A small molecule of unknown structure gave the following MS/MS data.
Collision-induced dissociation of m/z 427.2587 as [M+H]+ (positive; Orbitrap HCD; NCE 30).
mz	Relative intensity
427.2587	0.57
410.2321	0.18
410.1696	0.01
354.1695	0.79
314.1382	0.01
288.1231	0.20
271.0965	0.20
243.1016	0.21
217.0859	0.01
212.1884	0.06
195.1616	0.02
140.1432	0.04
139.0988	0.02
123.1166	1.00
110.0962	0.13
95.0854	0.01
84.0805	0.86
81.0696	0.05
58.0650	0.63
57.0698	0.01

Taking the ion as [M+H]+, the neutral mass is 427.2587 - 1.0073 = 426.2514 Da.
Tolerance 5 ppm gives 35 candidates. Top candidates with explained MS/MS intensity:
C23H36F2N2OS -0.5 ppm, 100%
C25H34N2O4 -1.0 ppm, 100%
C18H34N8O2S -2.6 ppm, 100%
Coverage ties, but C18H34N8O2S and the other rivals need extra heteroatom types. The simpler C25H34N2O4 is right (-1.0 ppm; RDBE 10).
Interpreting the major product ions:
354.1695 C21H24NO4+, loss of C4H11N
288.1231 C16H18NO4+, loss of C9H17N
271.0965 C16H15O4+, loss of C9H20N2
243.1016 C15H15O3+, loss of C10H20N2O
123.1166 C9H15+, loss of C16H20N2O4
84.0805 C5H10N+, loss of C20H25NO4; tetrahydropyridinium (piperidine type)
58.0650 C3H8N+, loss of C22H27NO4
Output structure Cc1cc(OC(C)C(=O)NC2CC(C)(C)NC(C)(C)C2)c2c3c(c(=O)oc2c1)CCC3, formula C25H34N2O4.
